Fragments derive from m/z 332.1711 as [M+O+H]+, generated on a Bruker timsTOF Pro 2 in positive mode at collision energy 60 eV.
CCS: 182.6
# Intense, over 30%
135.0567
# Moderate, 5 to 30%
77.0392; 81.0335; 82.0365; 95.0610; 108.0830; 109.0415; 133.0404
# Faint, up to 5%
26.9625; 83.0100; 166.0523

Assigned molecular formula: C16H21N5O2
Output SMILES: Cn1nccc1C1OCCC1CNC(=O)c1cc(C2CC2)[nH]n1
